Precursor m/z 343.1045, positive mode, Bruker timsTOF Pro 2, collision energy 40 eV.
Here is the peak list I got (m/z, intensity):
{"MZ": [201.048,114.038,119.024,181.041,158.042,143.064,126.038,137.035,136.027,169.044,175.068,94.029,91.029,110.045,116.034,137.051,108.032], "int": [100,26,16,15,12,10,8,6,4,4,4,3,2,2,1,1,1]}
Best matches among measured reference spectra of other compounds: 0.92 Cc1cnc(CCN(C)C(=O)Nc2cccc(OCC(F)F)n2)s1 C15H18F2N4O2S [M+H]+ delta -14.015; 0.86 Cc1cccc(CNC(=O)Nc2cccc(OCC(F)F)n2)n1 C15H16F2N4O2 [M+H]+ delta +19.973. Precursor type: [M+H]+. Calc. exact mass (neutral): 342.0962. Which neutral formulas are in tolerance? C18H24Cl2S (-1.0 ppm), C19H13F3N2O (-2.3 ppm), C16H14N4O5 (+2.4 ppm), C14H16F2N4O2S (+3.0 ppm); 87 CHNOPSFCl formulas within 10 ppm. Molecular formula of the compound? C14H16F2N4O2S. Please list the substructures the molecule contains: urea; pyridine; thiazole. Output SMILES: CC(CNC(=O)Nc1cccc(OCC(F)F)n1)c1nccs1.
